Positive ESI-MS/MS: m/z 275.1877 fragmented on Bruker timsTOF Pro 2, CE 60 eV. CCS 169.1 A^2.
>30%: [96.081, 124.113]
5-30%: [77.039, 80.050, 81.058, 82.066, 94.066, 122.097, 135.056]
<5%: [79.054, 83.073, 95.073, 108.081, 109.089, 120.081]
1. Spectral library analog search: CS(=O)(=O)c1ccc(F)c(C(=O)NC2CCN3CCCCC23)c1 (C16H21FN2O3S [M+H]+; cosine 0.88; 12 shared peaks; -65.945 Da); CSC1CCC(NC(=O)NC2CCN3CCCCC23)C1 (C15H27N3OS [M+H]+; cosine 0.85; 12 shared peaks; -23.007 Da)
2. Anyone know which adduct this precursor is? [M+H]+
3. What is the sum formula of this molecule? C15H22N4O
4. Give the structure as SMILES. O=C(NC1CCN2CCCCC12)c1cc(C2CC2)[nH]n1
